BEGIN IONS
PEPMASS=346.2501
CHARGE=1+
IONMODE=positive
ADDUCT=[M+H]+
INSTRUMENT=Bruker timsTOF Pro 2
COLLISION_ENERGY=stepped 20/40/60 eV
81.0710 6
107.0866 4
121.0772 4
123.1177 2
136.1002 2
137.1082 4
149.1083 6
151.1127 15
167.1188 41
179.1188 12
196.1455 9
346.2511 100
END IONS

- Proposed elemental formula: C20H31N3O2
- Elucidated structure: CCn1ccnc1C1OCCC1CNC(=O)C=C1CCC(C)(C)CC1
